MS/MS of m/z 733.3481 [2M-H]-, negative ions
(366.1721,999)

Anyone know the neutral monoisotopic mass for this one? 367.1784
Determine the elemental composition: C22H25NO4
MS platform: Bruker timsTOF Pro 2
Energy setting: 20 eV
Collision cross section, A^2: 271.2
